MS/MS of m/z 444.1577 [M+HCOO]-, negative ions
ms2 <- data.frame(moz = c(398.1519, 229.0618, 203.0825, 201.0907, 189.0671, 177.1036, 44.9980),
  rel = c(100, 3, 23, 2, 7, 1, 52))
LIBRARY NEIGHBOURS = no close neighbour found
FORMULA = C21H22FN3O4
SMILES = CCn1c(=O)c2ccccc2n(CC(=O)NC(C)c2cc(F)ccc2OC)c1=O
INSTRUMENT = Orbitrap ID-X
COLLISION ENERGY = NCE 20
